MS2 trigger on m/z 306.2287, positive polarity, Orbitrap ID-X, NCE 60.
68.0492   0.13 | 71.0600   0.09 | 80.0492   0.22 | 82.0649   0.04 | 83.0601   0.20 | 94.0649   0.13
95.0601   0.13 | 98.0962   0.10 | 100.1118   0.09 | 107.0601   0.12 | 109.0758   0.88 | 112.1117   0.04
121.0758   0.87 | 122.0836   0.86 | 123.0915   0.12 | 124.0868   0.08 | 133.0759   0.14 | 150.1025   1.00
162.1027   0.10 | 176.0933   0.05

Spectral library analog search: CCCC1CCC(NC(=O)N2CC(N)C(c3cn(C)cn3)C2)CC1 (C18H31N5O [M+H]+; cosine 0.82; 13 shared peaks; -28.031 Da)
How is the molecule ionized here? [M+H]+
Candidate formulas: C16H27N5O (-0.4 ppm), C16H35NS2 (+1.1 ppm), C15H31NO5 (+3.9 ppm), C13H28FN5O2 (-4.2 ppm)
Formula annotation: C16H27N5O
What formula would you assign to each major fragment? 150.1025 C8H12N3+, 121.0758 C7H9N2+, 109.0758 C6H9N2+
How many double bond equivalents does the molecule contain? 6
Tentative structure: C1CCCCCN1C(=O)CN1CC(N)C(c2cncn2C)C1
